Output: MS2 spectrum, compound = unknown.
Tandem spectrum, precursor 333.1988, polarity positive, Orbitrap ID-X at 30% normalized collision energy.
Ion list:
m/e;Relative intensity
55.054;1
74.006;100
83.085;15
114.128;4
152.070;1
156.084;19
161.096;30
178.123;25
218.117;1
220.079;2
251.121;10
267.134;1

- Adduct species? [M+H]+
- What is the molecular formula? C19H28N2OS
- Give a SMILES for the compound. N(C)(C(=S)NC(=O)c1ccc(C(C)(C)C)cc1)C1CCCCC1
